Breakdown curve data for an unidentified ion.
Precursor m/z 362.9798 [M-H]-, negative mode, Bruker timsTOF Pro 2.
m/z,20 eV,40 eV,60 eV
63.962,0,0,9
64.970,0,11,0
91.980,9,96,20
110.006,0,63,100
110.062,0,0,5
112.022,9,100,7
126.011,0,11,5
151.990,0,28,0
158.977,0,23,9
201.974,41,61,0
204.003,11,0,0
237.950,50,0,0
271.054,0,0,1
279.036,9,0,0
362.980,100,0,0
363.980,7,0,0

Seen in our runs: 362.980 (C13H13Cl2N2O2S2-) tops the low-energy scan, 110.006 (C5H4NS-) tops the high-energy scan.
{"formula": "C13H14Cl2N2O2S2", "name": "1-(2,4-dichlorophenyl)-N-[2-(5-methyl-1,3-thiazol-2-yl)ethyl]methanesulfonamide", "smiles": "c1nc(CCNS(=O)(=O)Cc2ccc(Cl)cc2Cl)sc1C"}
